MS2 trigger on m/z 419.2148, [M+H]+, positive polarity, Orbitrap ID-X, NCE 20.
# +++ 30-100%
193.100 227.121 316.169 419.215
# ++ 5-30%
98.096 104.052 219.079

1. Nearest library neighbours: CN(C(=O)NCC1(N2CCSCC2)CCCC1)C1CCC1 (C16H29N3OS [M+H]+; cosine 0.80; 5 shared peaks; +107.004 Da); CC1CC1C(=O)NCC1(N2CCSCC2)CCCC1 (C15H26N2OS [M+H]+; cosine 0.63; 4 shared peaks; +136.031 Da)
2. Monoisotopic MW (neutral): 418.2072
3. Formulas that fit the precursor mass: C18H34N4O3S2 (+0.7 ppm), C18H32ClFN6S (-1.6 ppm), C21H30F4N2S (+2.2 ppm), C20H32ClF5O (+3.2 ppm), C19H32F5O2P (+3.6 ppm); 58 CHNOPSFCl formulas within 5 ppm
4. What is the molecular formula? C18H34N4O3S2
5. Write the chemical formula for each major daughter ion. 316.169 C14H26N3O3S+; 227.121 C11H19N2OS+; 219.079 C8H15N2O3S+; 193.100 C7H17N2O2S+; 104.052 C4H10NS+; 98.096 C6H12N+
6. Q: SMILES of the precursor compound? CS(=O)(=O)NCC1CCCCN1C(=O)NCC1(N2CCSCC2)CCCC1
